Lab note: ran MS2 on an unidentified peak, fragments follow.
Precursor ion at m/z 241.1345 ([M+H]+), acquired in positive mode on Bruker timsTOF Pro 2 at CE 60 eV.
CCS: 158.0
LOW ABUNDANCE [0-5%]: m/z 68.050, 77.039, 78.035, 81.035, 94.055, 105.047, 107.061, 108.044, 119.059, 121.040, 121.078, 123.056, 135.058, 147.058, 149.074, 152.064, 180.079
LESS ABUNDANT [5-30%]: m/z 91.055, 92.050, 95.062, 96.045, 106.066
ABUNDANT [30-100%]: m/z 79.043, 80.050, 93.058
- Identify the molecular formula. C15H16N2O
- Structural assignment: O=C(NCCCc1ccccc1)c1ccncc1
